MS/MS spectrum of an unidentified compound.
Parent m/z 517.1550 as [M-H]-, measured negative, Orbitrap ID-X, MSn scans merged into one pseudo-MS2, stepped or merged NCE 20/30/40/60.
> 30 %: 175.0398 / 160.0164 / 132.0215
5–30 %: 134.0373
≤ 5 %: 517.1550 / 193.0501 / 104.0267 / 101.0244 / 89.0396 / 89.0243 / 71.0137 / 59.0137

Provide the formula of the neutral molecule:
C22H30O14
Which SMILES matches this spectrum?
COc1cc(C=CC(=O)OC2C(O)C(CO)OC2(CO)OC2OC(CO)C(O)C(O)C2O)ccc1O
Identified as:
Sibiricose A5
